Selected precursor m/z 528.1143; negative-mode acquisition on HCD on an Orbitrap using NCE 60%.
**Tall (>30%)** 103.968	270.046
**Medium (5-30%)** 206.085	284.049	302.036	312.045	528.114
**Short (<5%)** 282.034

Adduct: [M-H]-
Formula: C29H24ClN3O3S
Fragments: 312.045 C15H10N3O3S-, 282.034 C14H8N3O2S-, 103.968 CN2O2S-
Rdbe: 19
Groups: amide; nitrile; sulfonamide; benzene ring; aryl chloride
Smiles: Cc1ccc(CN(Cc2ccc(-c3ccccc3S(=O)(=O)NC#N)cc2)C(=O)c2ccccc2Cl)cc1
